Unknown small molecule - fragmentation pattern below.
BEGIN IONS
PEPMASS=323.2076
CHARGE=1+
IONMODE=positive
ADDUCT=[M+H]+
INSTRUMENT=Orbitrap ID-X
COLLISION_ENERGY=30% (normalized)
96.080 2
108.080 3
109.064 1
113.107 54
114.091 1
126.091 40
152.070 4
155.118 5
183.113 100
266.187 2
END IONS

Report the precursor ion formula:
C16H27N4O3+
Which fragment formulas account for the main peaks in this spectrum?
183.113 C9H15N2O2+, 126.091 C7H12NO+, 113.107 C6H13N2+
How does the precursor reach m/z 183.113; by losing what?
C7H12N2O
What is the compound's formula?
C16H26N4O3
Sum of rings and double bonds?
6
Which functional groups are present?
lactam; secondary amine
Annotated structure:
N1CC2(CCOCC2)C(NCc2nc(CCC(C)C)no2)C1=O
